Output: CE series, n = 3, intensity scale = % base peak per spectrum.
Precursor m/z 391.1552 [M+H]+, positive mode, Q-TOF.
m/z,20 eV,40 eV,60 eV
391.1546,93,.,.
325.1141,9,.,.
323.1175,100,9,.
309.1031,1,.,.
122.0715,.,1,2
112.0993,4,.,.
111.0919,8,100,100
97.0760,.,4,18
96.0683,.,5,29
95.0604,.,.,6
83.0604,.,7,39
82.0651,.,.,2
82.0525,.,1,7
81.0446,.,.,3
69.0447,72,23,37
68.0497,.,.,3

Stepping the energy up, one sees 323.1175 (C14H19N4O3S+) lose its lead to 111.0919 (C6H11N2+).
FRAGMENTS	323.1175 C14H19N4O3S+, 111.0919 C6H11N2+, 97.0760 C5H9N2+, 96.0683 C5H8N2+, 83.0604 C4H7N2+, 69.0447 C3H5N2+
FORMULA	C17H22N6O3S
NAME	1-ethyl-4-({3-ethyl-[1,2]oxazolo[5,4-b]pyridin-5-yl}sulfonyl)-2-(1H-imidazol-2-yl)piperazine
SMILES	C1CN(S(=O)(=O)c2cnc3onc(CC)c3c2)CC(c2ncc[nH]2)N1CC
